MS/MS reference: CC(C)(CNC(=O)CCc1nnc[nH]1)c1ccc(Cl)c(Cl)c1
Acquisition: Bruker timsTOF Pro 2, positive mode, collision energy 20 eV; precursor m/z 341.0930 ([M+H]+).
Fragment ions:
<peaks>
[341.094, 1.00] "C15H19Cl2N4O+"
[124.051, 0.94] "C5H6N3O+"
[218.050, 0.23] "C10H14Cl2N+"
[123.067, 0.16] "C5H7N4+"
[201.024, 0.10] "C10H11Cl2+"
[96.056, 0.05] "C4H6N3+"
</peaks>
